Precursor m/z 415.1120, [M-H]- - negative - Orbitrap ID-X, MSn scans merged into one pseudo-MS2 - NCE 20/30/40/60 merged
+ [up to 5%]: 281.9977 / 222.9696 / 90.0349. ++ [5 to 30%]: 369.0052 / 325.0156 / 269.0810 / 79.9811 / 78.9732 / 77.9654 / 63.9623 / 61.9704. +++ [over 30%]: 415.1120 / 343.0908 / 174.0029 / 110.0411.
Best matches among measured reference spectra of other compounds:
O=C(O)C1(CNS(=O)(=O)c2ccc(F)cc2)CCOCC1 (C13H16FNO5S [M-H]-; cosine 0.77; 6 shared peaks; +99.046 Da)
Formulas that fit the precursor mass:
C16H21F5N2O3S (-0.1 ppm), C24H20N2O3S (-0.4 ppm), C16H28Cl2FN2O3P (-1.4 ppm), C21H21FN2O4S (-3.2 ppm); 111 CHNOPSFCl formulas within 5 ppm
Which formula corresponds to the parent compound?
C21H21FN2O4S
Predicted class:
Organoheterocyclic compounds > Indoles and derivatives > Carbazoles
Tentative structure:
c12ccccc1n(CCC(=O)O)c1c2CC(NS(=O)(=O)c2ccc(F)cc2)CC1
Compound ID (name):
Ramatroban
